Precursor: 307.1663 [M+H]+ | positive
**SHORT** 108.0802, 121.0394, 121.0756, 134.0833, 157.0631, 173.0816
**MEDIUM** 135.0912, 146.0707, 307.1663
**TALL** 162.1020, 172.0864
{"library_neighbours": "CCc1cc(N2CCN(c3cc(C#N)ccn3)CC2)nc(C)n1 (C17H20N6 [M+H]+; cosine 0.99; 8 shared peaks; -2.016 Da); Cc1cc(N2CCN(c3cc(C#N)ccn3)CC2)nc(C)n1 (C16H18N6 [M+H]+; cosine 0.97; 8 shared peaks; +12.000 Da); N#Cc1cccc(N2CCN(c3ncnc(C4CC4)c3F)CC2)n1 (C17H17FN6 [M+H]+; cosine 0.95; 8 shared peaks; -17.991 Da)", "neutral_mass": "306.1593", "formula": "C17H18N6", "smiles": "N#Cc1ccnc(N2CCN(c3cc(C4CC4)ncn3)CC2)c1", "instrument": "Orbitrap ID-X", "collision_energy": "NCE 45"}
